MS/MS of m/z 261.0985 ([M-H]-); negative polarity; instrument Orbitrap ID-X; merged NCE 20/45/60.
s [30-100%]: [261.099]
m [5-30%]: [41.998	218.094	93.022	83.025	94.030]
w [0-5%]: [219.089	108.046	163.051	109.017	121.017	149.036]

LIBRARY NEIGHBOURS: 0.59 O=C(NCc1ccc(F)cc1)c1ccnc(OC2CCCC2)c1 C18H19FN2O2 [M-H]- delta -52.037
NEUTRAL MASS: 262.1066
CANDIDATE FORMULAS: C7H15ClN8O (+0.2 ppm), C9H18ClF3N2O (-0.8 ppm), C12H22O2S2 (-1.3 ppm), C12H14N4O3 (-3.1 ppm), C12H17ClF2N2 (+3.6 ppm); 9 CHNOPSFCl formulas within 5 ppm
FORMULA: C12H14N4O3
FRAGMENTS: 219.089 C10H11N4O2-; 218.094 C11H12N3O2-; 94.030 C5H4NO-; 83.025 C3H3N2O-; 41.998 CNO-
SMILES: O=C(c1ccc(=O)[nH]c1)N1CCN2C(=O)NCC2C1
